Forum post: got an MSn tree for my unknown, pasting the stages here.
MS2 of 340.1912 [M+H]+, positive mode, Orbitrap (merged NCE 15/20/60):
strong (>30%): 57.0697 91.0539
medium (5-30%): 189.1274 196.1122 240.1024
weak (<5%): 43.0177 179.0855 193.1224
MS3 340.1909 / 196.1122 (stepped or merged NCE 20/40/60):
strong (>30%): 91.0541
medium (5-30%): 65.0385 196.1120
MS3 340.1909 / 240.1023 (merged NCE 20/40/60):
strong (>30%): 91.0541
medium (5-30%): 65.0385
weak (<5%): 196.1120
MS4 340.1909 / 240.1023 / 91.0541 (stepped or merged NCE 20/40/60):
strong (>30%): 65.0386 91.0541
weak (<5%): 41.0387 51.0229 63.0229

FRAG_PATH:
C21H26NO3+, minus C7H12O3 gives C14H14N+
C21H26NO3+, minus C6H12O gives C15H14NO2+, minus C8H7NO2 gives C7H7+
Formula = C21H25NO3
Smiles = CC(C)(C)C(=O)CC(NC(=O)OCc1ccccc1)c1ccccc1
